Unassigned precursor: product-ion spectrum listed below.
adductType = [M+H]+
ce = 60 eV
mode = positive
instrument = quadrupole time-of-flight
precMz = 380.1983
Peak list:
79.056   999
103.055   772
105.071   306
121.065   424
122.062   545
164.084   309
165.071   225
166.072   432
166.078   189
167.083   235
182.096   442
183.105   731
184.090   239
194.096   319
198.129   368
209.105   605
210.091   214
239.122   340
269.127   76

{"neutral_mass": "379.1896", "formula": "C22H25N3O3", "groups": "aniline nitrogen, benzene ring", "smiles": "C(Nc1ccccc1OC(C)c1ccccc1)c1noc(C2CCOCC2)n1"}
